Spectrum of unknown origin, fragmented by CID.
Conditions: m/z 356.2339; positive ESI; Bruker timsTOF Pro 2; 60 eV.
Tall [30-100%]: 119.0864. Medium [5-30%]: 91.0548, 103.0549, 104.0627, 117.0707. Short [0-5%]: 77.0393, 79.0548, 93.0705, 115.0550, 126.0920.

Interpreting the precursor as [M+H]+ gives M = 356.2339 - 1.0073, i.e. 355.2266 Da.
Formula: C21H29N3O2, +1.8 ppm, RDBE 9 (one of 32 candidates at 10 ppm).
Annotated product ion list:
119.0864 C9H11+, loss of C12H19N3O2
117.0707 C9H9+, loss of C12H21N3O2
104.0627 C8H8+, loss of C13H22N3O2
103.0549 C8H7+, loss of C13H23N3O2
91.0548 C7H7+, loss of C14H23N3O2; benzyl/tropylium
77.0393 C6H5+, loss of C15H25N3O2; phenyl
Substructure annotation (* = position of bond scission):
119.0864 *Cc1ccc(C)c(C)c1
117.0707 *Cc1ccc(C)c(C)c1
104.0627 *c1ccc(C)c(C)c1
103.0549 *c1ccc(C)c(C)c1
Assigned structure o1nc(CC)c(CNC(=O)N(Cc2ccc(C)c(C)c2)C2CC2)c1CC; molecular formula C21H29N3O2.
